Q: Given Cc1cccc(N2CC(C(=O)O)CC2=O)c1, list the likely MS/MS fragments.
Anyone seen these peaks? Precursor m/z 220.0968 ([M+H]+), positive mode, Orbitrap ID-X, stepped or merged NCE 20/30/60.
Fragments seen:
[91.0538, 22]
[92.0617, 5]
[93.0695, 8]
[109.0644, 4]
[120.0806, 100]
[174.0914, 9]
[202.0862, 3]
[220.0968, 72]
